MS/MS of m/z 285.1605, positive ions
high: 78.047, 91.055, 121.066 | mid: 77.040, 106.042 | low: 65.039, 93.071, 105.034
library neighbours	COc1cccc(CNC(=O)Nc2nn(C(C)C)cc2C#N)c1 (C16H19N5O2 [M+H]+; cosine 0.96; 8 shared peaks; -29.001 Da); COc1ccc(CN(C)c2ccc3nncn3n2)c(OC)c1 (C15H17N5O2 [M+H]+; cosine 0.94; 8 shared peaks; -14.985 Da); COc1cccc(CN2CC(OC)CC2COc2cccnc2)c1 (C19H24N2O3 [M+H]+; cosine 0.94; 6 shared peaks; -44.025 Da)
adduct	[M+H]+
candidate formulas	C17H20N2O2 (+2.6 ppm), C12H26FO4P (-7.2 ppm), C14H24N2O2S (-9.2 ppm); 22 CHNOPSFCl formulas within 10 ppm
formula	C17H20N2O2
smiles	c1(CN2CCC(Oc3ccncc3)C2)cccc(OC)c1
instrument	Bruker timsTOF Pro 2
collision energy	60 eV
ccs	169.4
